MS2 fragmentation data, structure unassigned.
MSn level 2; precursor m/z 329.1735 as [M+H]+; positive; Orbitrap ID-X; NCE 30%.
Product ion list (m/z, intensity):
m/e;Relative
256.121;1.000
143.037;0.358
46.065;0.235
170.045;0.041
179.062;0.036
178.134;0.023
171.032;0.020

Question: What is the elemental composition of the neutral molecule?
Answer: C15H25ClN4O2
Question: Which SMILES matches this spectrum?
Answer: N(C)(C)C(=O)C(CC(C)C)NC(=O)Cn1nc(C)c(Cl)c1C
